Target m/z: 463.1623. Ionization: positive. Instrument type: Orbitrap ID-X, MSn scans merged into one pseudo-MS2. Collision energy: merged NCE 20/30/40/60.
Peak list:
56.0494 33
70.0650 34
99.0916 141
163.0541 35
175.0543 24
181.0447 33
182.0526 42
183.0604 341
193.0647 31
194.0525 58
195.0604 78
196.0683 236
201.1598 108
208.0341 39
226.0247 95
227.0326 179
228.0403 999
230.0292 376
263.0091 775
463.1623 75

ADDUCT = [M+H]+
FORMULA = C24H28ClFN2O2S
SMILES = Fc1ccc2c(c1)Sc1ccc(Cl)cc1CC2N1CCN(CCC2OCCCO2)CC1
